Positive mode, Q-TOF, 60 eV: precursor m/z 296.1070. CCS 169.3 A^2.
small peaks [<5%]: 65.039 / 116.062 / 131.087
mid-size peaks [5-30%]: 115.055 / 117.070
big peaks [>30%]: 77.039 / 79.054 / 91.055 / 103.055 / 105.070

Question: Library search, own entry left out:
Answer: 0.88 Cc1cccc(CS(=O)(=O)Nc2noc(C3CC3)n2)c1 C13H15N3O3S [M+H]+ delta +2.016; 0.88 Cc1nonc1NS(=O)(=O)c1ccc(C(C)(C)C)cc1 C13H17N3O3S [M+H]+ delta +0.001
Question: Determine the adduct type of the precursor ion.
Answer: [M+H]+
Question: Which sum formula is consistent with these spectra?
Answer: C13H17N3O3S
Question: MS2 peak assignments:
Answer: 105.070 C8H9+; 91.055 C7H7+; 77.039 C6H5+
Question: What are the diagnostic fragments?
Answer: 91.055 = benzyl/tropylium, 77.039 = phenyl
Question: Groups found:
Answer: sulfonamide; benzene ring
Question: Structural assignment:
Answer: O=S(=O)(Nc1nonc1C)c1ccc(CC)c(CC)c1
Question: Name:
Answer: 3,4-diethyl-N-(4-methyl-1,2,5-oxadiazol-3-yl)benzene-1-sulfonamide
